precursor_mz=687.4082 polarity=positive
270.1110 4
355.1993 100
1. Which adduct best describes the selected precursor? [2M+Na]+
2. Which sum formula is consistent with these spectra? C19H28N2O3
3. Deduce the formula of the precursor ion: C38H56N4NaO6+
4. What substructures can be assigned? urea; benzene ring
5. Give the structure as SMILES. C1COC(COc2cc(C)ccc2CNC(=O)N(C)C2CCC2)C1
6. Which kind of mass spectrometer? Bruker timsTOF Pro 2
7. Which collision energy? 40 eV
8. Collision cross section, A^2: 257.0
